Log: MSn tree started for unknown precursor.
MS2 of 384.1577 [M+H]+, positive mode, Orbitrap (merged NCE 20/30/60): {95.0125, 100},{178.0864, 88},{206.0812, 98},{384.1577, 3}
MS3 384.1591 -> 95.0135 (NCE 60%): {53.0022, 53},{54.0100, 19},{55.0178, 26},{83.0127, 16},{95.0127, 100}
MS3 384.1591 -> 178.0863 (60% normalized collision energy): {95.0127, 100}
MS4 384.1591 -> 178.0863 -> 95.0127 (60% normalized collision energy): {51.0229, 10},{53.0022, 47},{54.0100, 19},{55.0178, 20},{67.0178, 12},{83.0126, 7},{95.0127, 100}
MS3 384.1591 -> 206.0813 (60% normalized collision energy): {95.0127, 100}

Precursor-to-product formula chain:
C17H26N3O5S+ -(C12H23N3O3S)-> C5H3O2+
C17H26N3O5S+ -(C7H14N2O3S)-> C10H12NO2+ -(C5H9N)-> C5H3O2+
C17H26N3O5S+ -(C6H14N2O2S)-> C11H12NO3+
- Formula: C17H25N3O5S
- Best-matching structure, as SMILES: O=C(NCCN1CCS(=O)(=O)CC1)C1CCCCN1C(=O)c1ccco1
